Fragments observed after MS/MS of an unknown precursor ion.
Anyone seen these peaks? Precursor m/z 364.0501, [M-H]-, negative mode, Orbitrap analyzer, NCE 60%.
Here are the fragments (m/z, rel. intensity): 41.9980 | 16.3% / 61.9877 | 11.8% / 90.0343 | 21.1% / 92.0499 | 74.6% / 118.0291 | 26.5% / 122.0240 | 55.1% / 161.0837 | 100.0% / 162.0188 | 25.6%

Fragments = 162.0188 C8H4NO3-, 161.0837 C10H11NO-, 118.0291 C7H4NO-, 92.0499 C6H6N-, 90.0343 C6H4N-
Formula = C18H17Cl2NO3
Groups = ester, amide, benzene ring, aryl chloride
Smiles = CC(C)C(=O)Nc1cccc(C(=O)OCc2ccc(Cl)c(Cl)c2)c1
